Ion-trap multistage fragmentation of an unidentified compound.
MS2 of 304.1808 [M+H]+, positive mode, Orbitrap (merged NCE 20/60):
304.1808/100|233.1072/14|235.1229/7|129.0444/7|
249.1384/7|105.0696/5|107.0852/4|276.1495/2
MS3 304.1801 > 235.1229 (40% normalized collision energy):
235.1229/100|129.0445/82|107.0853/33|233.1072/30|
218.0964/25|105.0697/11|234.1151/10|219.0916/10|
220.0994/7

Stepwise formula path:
C20H22N3+ -(C4H7N)-> C16H15N2+
{"formula": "C20H21N3", "smiles": "c1cc(C)c(C)cc1-c1nnc(N2CCCC2)c2ccccc12"}
